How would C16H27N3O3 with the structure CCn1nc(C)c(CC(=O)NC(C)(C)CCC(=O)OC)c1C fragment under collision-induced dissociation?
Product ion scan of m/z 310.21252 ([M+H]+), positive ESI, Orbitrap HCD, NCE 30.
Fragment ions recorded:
(69.06969,30) [C5H9+] / (97.06461,19) [C6H9O+] / (123.05509,9) / (129.09082,31) [C7H13O2+] / (137.10718,100) [C8H13N2+] / (165.10216,18) [C9H13N2O+] / (171.09163,11) / (182.12871,36) [C9H16N3O+]
